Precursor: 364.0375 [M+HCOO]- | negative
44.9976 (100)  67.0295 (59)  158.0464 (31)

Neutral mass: 319.0392
Formulas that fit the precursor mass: C14H11Cl2N5 (+0.5 ppm), C10H11F5NO3P (-1.2 ppm), C11H20Cl2FNS2 (-1.7 ppm); 37 CHNOPSFCl formulas within 5 ppm
Q: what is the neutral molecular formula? C14H11Cl2N5
Peak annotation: 67.0295 C3H3N2-
Predicted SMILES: Clc1ccc(CNc2cc(-n3ccnc3)ncn2)c(Cl)c1
Instrument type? Orbitrap ID-X
Energy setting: NCE 60%
